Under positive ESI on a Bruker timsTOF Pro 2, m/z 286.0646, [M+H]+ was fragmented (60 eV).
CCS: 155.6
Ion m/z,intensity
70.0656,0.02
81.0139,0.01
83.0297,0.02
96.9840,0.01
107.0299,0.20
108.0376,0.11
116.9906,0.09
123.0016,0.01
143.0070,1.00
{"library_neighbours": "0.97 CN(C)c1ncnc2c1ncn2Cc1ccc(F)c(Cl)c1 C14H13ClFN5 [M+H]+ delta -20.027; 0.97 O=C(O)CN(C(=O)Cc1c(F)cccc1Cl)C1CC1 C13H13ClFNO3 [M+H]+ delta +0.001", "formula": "C13H13ClFNO3", "precursor_ion": "C13H14ClFNO3+", "fragments": "143.0070 C7H5ClF+; 108.0376 C7H5F+; 107.0299 C7H4F+", "smiles": "O=C(Cc1c(F)cccc1Cl)NC1(C(=O)O)CCC1"}
